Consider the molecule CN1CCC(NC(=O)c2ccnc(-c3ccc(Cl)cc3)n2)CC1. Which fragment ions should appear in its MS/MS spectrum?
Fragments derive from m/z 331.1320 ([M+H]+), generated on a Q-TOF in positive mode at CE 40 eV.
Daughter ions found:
    [70.0657,0.07]
    [96.0810,0.08]
    [98.0969,1.00]
    [141.1027,0.04]
    [189.0217,0.17]
    [191.0385,0.06]
    [216.0332,0.03]
    [272.0596,0.03]
    [331.1313,0.03]
Ion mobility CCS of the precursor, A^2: 185.6
